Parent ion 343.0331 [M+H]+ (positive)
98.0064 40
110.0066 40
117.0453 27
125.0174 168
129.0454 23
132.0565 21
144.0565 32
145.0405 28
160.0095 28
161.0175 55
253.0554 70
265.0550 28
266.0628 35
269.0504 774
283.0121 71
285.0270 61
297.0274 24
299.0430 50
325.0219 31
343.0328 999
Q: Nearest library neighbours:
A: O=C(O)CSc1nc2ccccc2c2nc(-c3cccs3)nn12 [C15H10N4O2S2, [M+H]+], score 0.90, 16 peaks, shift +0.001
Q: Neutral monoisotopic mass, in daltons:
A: 342.0245
Q: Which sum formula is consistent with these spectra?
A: C15H10N4O2S2
Q: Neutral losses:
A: H2O (water) to 325.0219, CO2 (carbon dioxide) to 299.0430, C2H4O2 (acetic acid) to 283.0121
Q: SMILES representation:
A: O=C(O)CSc1nc2ccccc2c2nc(-c3ccsc3)nn12
Q: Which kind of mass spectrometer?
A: Bruker timsTOF Pro 2
Q: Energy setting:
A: 20/40/60 eV combined
Q: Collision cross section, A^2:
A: 178.3
